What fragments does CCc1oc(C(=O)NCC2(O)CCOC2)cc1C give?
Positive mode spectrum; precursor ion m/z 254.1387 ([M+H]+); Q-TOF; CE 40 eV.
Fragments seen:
Tall (>30%):
137.060 [C8H9O2+]
Medium (5-30%):
83.050 [C5H7O+], 79.055 [C6H7+], 81.071 [C6H9+]
Short (<5%):
122.036 [C7H6O2+], 77.040 [C6H5+]
Collision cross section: 160.4
